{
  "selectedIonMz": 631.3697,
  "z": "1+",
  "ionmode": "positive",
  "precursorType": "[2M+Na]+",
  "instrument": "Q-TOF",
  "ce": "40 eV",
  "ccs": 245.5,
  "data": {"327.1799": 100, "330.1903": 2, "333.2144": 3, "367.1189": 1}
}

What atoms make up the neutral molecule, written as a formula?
C16H24N4O2
Note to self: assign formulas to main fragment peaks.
327.1799 C16H24N4NaO2+
